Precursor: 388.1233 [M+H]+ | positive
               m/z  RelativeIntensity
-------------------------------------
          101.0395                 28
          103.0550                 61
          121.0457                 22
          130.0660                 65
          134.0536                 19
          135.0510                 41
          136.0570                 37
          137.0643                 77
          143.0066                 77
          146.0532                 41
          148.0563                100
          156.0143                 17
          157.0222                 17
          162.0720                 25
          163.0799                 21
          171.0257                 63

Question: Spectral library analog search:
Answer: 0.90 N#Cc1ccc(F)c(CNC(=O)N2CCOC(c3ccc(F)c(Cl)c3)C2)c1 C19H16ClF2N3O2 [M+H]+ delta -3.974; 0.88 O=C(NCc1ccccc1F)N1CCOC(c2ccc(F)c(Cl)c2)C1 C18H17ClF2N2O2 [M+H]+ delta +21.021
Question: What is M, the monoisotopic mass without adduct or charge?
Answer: 387.1150
Question: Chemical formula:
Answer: C20H19ClFN3O2
Question: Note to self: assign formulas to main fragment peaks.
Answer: 148.0563 C9H7FN+; 143.0066 C7H5ClF+; 137.0643 C8H8FN+
Question: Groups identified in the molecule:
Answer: nitrile; urea; benzene ring; morpholine; aryl fluoride; aryl chloride
Question: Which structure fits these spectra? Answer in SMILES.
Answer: CC(NC(=O)N1CCOC(c2ccc(F)c(Cl)c2)C1)c1cccc(C#N)c1
Question: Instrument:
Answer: Bruker timsTOF Pro 2
Question: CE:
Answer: 60 eV
Question: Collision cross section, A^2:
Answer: 194.2
